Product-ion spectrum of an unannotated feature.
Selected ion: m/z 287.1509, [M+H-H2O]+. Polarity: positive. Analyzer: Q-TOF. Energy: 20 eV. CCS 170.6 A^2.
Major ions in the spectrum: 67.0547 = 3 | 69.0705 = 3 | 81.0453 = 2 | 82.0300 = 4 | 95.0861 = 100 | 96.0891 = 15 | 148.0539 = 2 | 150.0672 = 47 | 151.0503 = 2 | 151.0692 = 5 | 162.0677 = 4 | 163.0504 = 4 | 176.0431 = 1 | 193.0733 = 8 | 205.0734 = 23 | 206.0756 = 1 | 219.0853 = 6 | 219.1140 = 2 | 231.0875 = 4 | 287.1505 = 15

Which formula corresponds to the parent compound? C15H20N4O3
Predicted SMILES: CC1(C)CCC(CNC(=O)c2cc(Cn3cccn3)on2)O1
